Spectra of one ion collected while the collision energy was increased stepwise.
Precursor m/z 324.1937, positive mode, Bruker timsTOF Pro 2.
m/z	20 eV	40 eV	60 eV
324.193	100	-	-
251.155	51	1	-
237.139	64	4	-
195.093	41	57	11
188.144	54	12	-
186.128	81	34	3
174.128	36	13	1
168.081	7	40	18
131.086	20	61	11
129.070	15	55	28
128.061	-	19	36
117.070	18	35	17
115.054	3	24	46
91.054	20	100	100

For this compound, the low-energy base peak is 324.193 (C17H22N7+) and the high-energy base peak is 91.054 (C7H7+).
1. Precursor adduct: [M+H]+
2. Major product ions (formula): 188.144 C13H18N+, 186.128 C13H16N+, 174.128 C12H16N+, 168.081 C12H10N+, 131.086 C10H11+, 129.070 C10H9+, 128.061 C10H8+, 117.070 C9H9+
3. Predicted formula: C17H21N7
4. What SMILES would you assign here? CN1CCCC(CNc2ccc3nnnn3n2)C1c1ccccc1
